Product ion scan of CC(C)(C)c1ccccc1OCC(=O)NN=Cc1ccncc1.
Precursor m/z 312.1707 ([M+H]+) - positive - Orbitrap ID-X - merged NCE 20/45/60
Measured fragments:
low, ≤ 5 %: 80.049 [C5H6N+]	106.065 [C7H8N+]	120.056 [C6H6N3+]	162.066 [C8H8N3O+]	163.074 [C8H9N3O+]
mid, 5–30 %: 79.041 [C5H5N+]	93.057	119.060	120.068
high, > 30 %: 105.044 [C6H5N2+]	312.170 [C18H22N3O2+]
